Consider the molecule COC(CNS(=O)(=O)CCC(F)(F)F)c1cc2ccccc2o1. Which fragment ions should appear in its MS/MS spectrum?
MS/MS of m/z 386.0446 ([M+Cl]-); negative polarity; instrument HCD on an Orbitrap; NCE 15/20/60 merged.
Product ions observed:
strong (>30%): 350.068 254.049
medium (5-30%): 330.061 190.086 161.060 158.061 64.970 63.962
